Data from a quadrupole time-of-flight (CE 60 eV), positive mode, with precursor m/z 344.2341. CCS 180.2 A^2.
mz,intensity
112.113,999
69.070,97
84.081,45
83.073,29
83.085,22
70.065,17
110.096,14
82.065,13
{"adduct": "[M+H]+", "formula": "C20H29N3O2", "smiles": "CC1CCCN(CC(=O)N2CCC(C(=O)Nc3ccccc3)CC2)C1", "name": "1-[2-(3-methylpiperidin-1-yl)acetyl]-N-phenylpiperidine-4-carboxamide"}
